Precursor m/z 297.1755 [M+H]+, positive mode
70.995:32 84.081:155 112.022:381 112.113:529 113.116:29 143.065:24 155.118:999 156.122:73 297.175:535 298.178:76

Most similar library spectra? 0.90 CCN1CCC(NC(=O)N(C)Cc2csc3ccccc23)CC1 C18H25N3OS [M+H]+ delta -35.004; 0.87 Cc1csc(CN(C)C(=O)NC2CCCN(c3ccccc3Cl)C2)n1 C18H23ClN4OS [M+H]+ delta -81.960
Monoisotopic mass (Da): 296.1671
Based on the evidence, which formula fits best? C14H24N4OS
Formula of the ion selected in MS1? C14H25N4OS+
Label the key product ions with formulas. 155.118 C8H15N2O+, 112.113 C7H14N+, 112.022 C5H6NS+
What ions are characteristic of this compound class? 84.081 = tetrahydropyridinium (piperidine type)
Which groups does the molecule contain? tertiary amine; urea; piperidine; thiazole
Give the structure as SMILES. CCN1CCCC(NC(=O)N(C)Cc2cnc(C)s2)C1
MS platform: Bruker timsTOF Pro 2
Collision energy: stepped 20/40/60 eV
